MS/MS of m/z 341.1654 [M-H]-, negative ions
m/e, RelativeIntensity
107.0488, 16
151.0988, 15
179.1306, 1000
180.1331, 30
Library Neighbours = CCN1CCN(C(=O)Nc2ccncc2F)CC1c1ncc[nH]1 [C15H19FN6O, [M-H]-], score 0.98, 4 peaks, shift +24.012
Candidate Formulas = C15H26N4O3S (+0.3 ppm), C11H25F2N6O2P (-5.2 ppm), C16H27N2O4P (+5.4 ppm), C10H24ClFN8O2 (+9.3 ppm), C18H28FO3P (-9.7 ppm); 45 CHNOPSFCl formulas within 10 ppm
Formula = C15H26N4O3S
Fragments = 179.1306 C9H15N4-
Smiles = C1CCC(CS(=O)(=O)N2CCN(CC)C(c3ncc[nH]3)C2)OC1
Instrument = Bruker timsTOF Pro 2
Collision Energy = 40 eV
Ccs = 175.3
